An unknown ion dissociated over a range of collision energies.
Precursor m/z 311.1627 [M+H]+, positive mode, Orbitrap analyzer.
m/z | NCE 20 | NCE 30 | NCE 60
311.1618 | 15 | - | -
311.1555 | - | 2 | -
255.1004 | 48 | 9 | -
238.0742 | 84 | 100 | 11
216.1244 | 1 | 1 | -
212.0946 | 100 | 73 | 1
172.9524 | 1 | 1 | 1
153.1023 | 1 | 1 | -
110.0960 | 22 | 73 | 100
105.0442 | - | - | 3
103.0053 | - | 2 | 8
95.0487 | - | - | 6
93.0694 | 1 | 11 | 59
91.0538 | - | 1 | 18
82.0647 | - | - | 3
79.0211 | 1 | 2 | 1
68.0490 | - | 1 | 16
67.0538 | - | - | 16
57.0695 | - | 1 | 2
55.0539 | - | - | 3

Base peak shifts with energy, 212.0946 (C10H15ClN3+) first, then 110.0960 (C7H12N+) at the top of the ramp.
FRAGMENTS: 255.1004 C11H16ClN4O+; 238.0742 C11H13ClN3O+; 212.0946 C10H15ClN3+; 110.0960 C7H12N+; 93.0694 C7H9+; 91.0538 C7H7+; 68.0490 C4H6N+; 67.0538 C5H7+
FORMULA: C15H23ClN4O
SMILES: CC(C)(C)NC(=O)N1C2CCC1CC(n1cc(Cl)cn1)C2
